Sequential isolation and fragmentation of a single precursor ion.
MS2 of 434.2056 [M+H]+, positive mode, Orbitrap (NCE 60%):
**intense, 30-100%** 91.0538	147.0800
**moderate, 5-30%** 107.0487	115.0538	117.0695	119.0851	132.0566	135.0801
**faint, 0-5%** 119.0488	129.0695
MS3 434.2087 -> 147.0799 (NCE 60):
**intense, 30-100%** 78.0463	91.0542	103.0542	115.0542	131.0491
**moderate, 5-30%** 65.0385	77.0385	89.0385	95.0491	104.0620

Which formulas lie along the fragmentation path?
C25H28N3O4+ -(C15H17N3O3)-> C10H11O+
FORMULA: C25H27N3O4
NAME: 3-[5-(3-METHOXYPHENYL)-1,2,4-OXADIAZOL-3-YL]-1-[1-(4-METHOXYPHENYL)CYCLOPROPANECARBONYL]PIPERIDINE
SMILES: COc1ccc(C2(C(=O)N3CCCC(c4noc(-c5cccc(OC)c5)n4)C3)CC2)cc1
